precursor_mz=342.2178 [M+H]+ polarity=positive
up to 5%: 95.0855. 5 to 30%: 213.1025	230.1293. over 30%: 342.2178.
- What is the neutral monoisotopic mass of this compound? 341.2103
- Formula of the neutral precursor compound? C20H27N3O2
- Annotated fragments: 230.1293 C13H16N3O+, 213.1025 C13H13N2O+
- Inferred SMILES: C1CC(CO)CCC1NC(=O)c1ccc2nc(CC)c(CC)nc2c1
- Instrument: Orbitrap ID-X
- CE: NCE 20
